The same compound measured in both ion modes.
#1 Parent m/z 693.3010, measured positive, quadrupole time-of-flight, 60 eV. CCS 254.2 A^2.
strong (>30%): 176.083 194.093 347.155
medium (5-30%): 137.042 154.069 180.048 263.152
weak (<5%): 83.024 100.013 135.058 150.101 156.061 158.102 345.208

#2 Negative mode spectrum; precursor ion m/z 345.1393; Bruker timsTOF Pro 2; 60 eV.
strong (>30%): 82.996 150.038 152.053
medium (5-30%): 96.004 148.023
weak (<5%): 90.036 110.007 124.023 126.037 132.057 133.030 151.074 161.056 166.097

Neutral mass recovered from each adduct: 346.1469 from 693.3010 as [2M+H]+, 346.1466 from 345.1393 as [M-H]-.
FORMULA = C17H22N4O2S
FRAGMENTS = from the [M-H]- precursor, 152.053 C8H10NS-, 150.038 C8H8NS-, 148.023 C8H6NS-, 96.004 C5H4S-, 82.996 C4H3S-
SMILES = Cn1nc(C2CCCO2)cc1NC(=O)N1CCCC1c1cccs1
